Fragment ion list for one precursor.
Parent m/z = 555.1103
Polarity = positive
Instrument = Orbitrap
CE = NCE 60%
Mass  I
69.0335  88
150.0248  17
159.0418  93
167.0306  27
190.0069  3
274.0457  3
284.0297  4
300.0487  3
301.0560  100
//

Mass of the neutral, [M+H]+ basis: 555.1103 - 1.0073 = 554.1030 Da
Elemental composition C27H18F4N4O3S (-1.0 ppm, RDBE 19), picked from 393 formulas within 5 ppm.
Identify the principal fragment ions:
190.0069 C8H4N3OS+, loss of C19H15F4NO2
167.0306 C9H5F2O+, loss of C18H14F2N4O2S
159.0418 C8H6F3+, loss of C19H13FN4O3S
69.0335 C4H5O+, loss of C23H14F4N4O2S
Substructures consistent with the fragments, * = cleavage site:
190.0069 *Nc1nc2ccc(O*)c(C#N)c2s1
159.0418 *Cc1cccc(C(F)(F)F)c1
69.0335 *C(=O)C1CC1
The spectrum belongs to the C27H18F4N4O3S compound N#Cc1c(Oc2ccc(F)c(NC(=O)Cc3cccc(C(F)(F)F)c3)c2)ccc2nc(NC(=O)C3CC3)sc12.
